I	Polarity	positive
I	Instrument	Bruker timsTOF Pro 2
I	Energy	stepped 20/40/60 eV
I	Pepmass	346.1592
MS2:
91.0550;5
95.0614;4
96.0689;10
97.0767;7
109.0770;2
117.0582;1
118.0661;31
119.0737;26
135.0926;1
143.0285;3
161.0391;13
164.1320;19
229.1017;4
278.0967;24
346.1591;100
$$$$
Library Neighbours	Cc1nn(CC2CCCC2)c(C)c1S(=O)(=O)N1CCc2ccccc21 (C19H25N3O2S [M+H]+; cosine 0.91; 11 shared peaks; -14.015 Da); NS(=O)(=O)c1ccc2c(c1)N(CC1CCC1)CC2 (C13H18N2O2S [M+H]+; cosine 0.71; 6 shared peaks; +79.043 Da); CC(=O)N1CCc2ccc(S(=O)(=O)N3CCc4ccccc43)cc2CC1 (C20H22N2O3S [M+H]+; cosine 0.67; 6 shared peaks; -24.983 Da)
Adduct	[M+H]+
Neutral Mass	345.1511
Formula	C18H23N3O2S
Diagnostic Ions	91.0550 = benzyl/tropylium
Smiles	N1(S(=O)(=O)c2c(C)nn(CC3CCC3)c2C)CCc2ccccc21
Name	1-{[1-(cyclobutylmethyl)-3,5-dimethyl-1H-pyrazol-4-yl]sulfonyl}-2,3-dihydro-1H-indole
